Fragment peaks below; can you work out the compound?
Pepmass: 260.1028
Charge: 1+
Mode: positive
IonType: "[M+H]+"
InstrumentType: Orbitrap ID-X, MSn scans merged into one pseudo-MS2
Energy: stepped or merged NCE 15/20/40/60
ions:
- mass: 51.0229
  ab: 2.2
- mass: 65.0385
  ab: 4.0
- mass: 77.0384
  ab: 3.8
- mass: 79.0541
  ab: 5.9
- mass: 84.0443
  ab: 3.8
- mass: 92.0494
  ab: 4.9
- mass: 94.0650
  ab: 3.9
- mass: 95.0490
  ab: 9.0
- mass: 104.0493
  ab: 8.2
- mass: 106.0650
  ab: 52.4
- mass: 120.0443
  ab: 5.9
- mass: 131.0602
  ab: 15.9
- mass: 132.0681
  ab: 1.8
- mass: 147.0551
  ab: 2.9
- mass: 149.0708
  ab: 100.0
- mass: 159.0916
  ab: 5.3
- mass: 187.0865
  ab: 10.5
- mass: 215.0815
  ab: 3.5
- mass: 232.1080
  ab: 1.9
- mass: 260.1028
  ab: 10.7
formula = C13H13N3O3
name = Lenalidomide
smiles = c1cc(N)c2c(c1)C(=O)N(C1CCC(=O)NC1=O)C2
